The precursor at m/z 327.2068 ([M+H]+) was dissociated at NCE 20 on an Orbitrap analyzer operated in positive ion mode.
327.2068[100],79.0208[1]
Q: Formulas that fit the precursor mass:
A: C11H28FN6O2P (0.0 ppm), C20H26N2O2 (+0.3 ppm), C15H26F4N2O (+4.3 ppm); 13 CHNOPSFCl formulas within 5 ppm
Q: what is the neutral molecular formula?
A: C20H26N2O2
Q: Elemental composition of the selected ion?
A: C20H27N2O2+
Q: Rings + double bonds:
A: 9
